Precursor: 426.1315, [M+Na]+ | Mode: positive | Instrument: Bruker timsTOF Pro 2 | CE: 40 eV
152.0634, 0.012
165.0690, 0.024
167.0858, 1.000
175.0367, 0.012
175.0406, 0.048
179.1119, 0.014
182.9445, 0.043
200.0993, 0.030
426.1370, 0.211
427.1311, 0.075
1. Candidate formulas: C24H21NO5 (+0.8 ppm), C14H27FNO9P (+3.8 ppm), C16H26Cl2F3N3O (+4.4 ppm), C23H22N3O2P (-6.7 ppm); 131 CHNOPSFCl formulas within 10 ppm
2. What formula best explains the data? C24H21NO5
3. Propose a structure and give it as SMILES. O=C(COC(=O)c1ccc2c(c1)OCCO2)NC(c1ccccc1)c1ccccc1
4. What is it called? [(diphenylmethyl)carbamoyl]methyl 2,3-dihydro-1,4-benzodioxine-6-carboxylate
